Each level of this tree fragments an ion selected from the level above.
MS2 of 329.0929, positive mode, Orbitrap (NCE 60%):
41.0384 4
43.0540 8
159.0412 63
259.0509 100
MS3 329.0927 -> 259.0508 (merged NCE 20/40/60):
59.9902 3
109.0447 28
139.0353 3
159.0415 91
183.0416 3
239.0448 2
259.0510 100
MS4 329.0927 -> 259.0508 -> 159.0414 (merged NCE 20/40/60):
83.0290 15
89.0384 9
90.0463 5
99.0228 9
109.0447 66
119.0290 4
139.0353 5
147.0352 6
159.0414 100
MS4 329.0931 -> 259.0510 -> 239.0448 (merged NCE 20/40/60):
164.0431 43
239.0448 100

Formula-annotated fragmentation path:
C15H16F3N2OS+ -(C4H6O)-> C11H10F3N2S+ -(C3H4N2S)-> C8H6F3+
C15H16F3N2OS+ -(C4H6O)-> C11H10F3N2S+ -(FH)-> C11H9F2N2S+
Adduct: [M+H]+
Formula: C15H15F3N2OS
Smiles: CC(C)C(=O)Nc1ncc(Cc2cccc(C(F)(F)F)c2)s1
